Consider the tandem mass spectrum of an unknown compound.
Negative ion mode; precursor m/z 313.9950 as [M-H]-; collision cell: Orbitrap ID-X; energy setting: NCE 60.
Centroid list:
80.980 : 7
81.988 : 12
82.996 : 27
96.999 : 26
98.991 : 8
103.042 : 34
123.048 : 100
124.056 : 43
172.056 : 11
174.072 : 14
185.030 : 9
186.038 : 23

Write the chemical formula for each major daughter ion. 124.056 C7H7FN-, 123.048 C7H6FN-, 103.042 C7H5N-. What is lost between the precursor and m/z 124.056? C5H2O4S2. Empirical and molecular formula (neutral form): C12H10FNO4S2. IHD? 8. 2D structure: Cc1ccc(F)c(NS(=O)(=O)c2ccsc2)c1C(=O)O.
